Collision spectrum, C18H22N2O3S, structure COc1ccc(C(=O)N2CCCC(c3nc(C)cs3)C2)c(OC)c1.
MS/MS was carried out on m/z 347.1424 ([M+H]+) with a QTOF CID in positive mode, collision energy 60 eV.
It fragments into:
> {165.0552, 999}
> {122.0369, 661}
> {77.0388, 293}
> {150.0319, 241}
> {107.0134, 199}
> {135.0447, 177}
> {92.0263, 117}
> {107.0500, 93}
> {109.0655, 84}
> {79.0183, 65}
CCS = 178.2
